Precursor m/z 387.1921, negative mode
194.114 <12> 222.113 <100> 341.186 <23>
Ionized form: [M+HCOO]-
Formula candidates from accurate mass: C20H26N2O3 (-1.3 ppm), C19H31ClO3 (-6.6 ppm), C12H27FN4O6 (+7.1 ppm), C20H26F4 (-9.3 ppm); 39 CHNOPSFCl formulas within 10 ppm
Which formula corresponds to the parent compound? C20H26N2O3
Main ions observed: 341.186 C20H25N2O3-; 222.113 C12H16NO3-
What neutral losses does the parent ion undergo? CH2O2 (formic acid from the adduct) to 341.186
Can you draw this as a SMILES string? O=C(NC1CCOC(C2CC2)C1)C1CC(=O)N(Cc2ccccc2)C1
Instrument: Bruker timsTOF Pro 2
Which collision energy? 40 eV
Collision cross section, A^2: 197.2
